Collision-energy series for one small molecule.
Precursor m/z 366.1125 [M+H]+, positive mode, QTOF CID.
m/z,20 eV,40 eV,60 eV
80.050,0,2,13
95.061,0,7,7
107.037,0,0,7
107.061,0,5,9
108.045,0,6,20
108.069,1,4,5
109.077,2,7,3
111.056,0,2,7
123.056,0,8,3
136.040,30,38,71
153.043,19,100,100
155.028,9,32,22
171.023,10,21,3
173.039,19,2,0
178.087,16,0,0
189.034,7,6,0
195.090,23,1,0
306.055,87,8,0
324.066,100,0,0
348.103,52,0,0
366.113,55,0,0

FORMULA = C16H19N3O5S
SMILES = CC(C)Oc1ccc(C(=O)O)cc1NS(=O)(=O)c1cnc2n1CCC2
